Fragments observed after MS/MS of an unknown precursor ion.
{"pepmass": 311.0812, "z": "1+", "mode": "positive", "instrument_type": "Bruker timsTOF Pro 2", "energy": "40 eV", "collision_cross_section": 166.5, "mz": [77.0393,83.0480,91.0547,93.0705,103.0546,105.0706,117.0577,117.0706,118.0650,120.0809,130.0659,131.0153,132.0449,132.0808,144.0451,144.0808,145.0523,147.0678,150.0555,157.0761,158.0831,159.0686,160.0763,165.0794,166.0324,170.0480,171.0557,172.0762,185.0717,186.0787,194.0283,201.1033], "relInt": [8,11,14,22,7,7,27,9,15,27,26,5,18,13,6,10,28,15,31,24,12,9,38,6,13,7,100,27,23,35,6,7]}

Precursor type [M+H]+; M(neutral) = 311.0812 - 1.0073 = 310.0739 Da.
Mass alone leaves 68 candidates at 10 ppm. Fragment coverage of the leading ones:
C12H14N4O4S +1.1 ppm, 100%
C11H12FN6O2P -1.3 ppm, 100%
C8H13F2N6O3P -5.0 ppm, 99%
Tied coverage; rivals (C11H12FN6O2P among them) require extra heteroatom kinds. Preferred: C12H14N4O4S, +1.1 ppm, RDBE 8.
Going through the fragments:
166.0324 C8H8NOS+, loss of C4H7N3O3
150.0555 C8H8NO2+, loss of C4H7N3O2S
132.0449 C8H6NO+, loss of C4H9N3O3S
130.0659 C9H8N+, loss of C3H7N3O4S
120.0809 C8H10N+, loss of C4H5N3O4S
118.0650 C8H8N+, loss of C4H7N3O4S
117.0577 C8H7N+, loss of C4H8N3O4S
93.0705 C7H9+, loss of C5H6N4O4S
91.0547 C7H7+, loss of C5H8N4O4S; benzyl/tropylium
Fragment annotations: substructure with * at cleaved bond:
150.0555 *Cc1ccc(N*)c(C(=O)O)c1
120.0809 *Nc1ccc(CC)cc1*
118.0650 *Nc1ccc(CC)cc1*
117.0577 *Nc1ccc(CC)cc1*
Top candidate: 5-ethyl-2-(1-methyl-1H-1,2,3-triazole-5-sulfonamido)benzoic acid, C12H14N4O4S, SMILES CCc1ccc(NS(=O)(=O)c2cnnn2C)c(C(=O)O)c1
